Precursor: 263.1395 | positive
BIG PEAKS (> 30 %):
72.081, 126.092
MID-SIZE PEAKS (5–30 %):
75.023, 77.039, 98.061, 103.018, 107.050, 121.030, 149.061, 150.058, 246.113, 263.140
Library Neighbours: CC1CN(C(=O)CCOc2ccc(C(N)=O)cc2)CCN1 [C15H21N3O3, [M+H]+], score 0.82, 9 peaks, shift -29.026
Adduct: [M+H]+
Candidate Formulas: C14H18N2O3 (+1.8 ppm), C11H19FN2O4 (-2.5 ppm), C9H19ClN6O (+5.1 ppm), C7H15FN8O2 (+7.7 ppm); 13 CHNOPSFCl formulas within 10 ppm
Formula: C14H18N2O3
Fragments: 149.061 C9H9O2+, 126.092 C7H12NO+, 107.050 C7H7O+, 103.018 C7H3O+, 98.061 C5H8NO+, 77.039 C6H5+, 75.023 C6H3+, 72.081 C4H10N+
Diagnostic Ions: 77.039 = phenyl
Rdbe: 7
Smiles: CN(C(=O)CCOc1ccc(C(N)=O)cc1)C1CC1
Instrument: Bruker timsTOF Pro 2
Collision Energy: stepped 20/40/60 eV
Ccs: 166.4
